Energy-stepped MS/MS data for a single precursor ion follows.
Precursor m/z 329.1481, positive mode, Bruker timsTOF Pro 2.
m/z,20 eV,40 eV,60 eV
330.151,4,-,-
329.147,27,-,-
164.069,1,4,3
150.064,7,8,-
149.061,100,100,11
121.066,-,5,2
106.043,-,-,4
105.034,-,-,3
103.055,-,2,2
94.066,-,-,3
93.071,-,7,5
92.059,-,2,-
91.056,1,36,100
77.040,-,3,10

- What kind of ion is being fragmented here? [M+H]+
- Which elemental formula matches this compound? C16H19F3N2O2
- Predicted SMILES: Cc1c(OC)cccc1C(=O)NCC12CNCC1(C(F)(F)F)C2
